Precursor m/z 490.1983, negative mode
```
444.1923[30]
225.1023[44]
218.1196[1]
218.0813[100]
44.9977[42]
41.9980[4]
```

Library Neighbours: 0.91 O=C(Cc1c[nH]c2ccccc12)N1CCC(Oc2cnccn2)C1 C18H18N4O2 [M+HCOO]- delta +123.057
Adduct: [M+HCOO]-
Neutral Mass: 445.2002
Candidate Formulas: C26H27N3O4 (-0.1 ppm), C15H32FN5O7S (-1.2 ppm), C16H36N3O7PS (-2.4 ppm), C16H33FN3O8P (+2.6 ppm), C15H29F2N5O8 (+3.8 ppm); 74 CHNOPSFCl formulas within 5 ppm
Formula: C26H27N3O4
Fragments: 444.1923 C26H26N3O4-; 225.1023 C14H13N2O-; 218.0813 C12H12NO3-; 41.9980 CNO-
Neutral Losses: CH2O2 (formic acid from the adduct) to 444.1923
Diagnostic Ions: 41.9980 = cyanate
Smiles: C1(=O)CC(NC(=O)NC(c2ccccc2)c2ccccc2)CN1c1ccc(OC)c(OC)c1
Instrument: Orbitrap ID-X
Collision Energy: 20% (normalized)
